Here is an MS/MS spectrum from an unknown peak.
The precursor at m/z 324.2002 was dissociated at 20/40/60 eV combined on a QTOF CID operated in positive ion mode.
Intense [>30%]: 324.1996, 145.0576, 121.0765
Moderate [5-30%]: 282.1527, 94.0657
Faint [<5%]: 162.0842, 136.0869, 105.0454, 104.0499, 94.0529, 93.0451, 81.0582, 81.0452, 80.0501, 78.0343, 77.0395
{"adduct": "[M+H]+", "neutral_mass": "323.1922", "formula": "C16H23F2N5", "rdbe": "7", "smiles": "C(C(F)F)n1cc(CNC2CCCc3cnn(C(C)C)c32)cn1", "name": "N-{[1-(2,2-difluoroethyl)-1H-pyrazol-4-yl]methyl}-1-(propan-2-yl)-4,5,6,7-tetrahydro-1H-indazol-7-amine"}
